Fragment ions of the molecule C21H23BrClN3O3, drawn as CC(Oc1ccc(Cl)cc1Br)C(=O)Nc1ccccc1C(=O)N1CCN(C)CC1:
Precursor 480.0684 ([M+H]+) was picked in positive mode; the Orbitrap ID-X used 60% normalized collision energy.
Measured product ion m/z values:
55.0176 0.07 <C3H3O+>
58.0648 0.10 <C3H8N+>
93.0570 0.08 <C6H7N+>
101.1070 0.65 <C5H13N2+>
119.0727 0.07 <C8H9N+>
120.0441 0.14 <C7H6NO+>
132.0444 0.05 <C8H6NO+>
146.0598 0.77 <C9H8NO+>
147.0677 0.10
174.0551 0.58 <C10H8NO2+>
175.0629 1.00
232.9367 0.05 <C8H7BrClO+>
